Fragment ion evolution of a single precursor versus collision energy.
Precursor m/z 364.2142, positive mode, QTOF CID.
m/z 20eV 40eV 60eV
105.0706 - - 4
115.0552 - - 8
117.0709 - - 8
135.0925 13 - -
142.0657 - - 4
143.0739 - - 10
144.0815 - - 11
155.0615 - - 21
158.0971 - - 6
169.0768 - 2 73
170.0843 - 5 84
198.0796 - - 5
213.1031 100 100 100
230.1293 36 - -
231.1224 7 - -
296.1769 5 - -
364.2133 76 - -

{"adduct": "[M+H]+", "formula": "C21H25N5O", "smiles": "Cc1cc(C)cc(-n2nc(C(=O)N3CCCCC3c3cn[nH]c3)cc2C)c1"}
